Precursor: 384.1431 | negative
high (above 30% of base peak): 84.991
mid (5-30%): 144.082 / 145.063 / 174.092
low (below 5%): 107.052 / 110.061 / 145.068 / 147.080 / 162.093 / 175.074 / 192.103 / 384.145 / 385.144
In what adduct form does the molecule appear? [M-H]-. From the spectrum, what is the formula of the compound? C19H22F3NO4. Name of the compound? N-{4-[3-(trifluoromethoxy)phenyl]oxan-4-yl}-5-oxaspiro[2.4]heptane-1-carboxamide. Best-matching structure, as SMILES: O=C(NC1(c2cccc(OC(F)(F)F)c2)CCOCC1)C1CC12CCOC2. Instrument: Bruker timsTOF Pro 2. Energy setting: 40 eV. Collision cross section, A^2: 186.8.
